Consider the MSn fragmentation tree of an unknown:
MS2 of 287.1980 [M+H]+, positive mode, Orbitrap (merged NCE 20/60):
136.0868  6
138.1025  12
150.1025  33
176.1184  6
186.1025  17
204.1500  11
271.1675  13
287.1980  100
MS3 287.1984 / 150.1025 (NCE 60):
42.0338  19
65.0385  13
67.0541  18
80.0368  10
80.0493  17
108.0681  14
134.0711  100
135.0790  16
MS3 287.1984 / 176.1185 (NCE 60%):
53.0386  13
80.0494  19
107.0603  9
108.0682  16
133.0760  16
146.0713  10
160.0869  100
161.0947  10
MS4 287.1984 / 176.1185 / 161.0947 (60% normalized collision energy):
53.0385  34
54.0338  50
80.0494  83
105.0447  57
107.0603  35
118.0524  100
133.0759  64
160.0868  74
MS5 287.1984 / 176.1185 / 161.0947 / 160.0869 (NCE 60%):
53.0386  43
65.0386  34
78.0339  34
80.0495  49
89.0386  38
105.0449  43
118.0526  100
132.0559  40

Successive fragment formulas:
C15H23N6+, minus C7H11N3 gives C8H12N3+
C15H23N6+, minus C5H9N3 gives C10H14N3+, minus CH3 gives C9H11N3+, minus H gives C9H10N3+
FORMULA	C15H22N6
SMILES	Cc1nc(C2CCCN(c3cc(C(C)C)ncn3)C2)n[nH]1
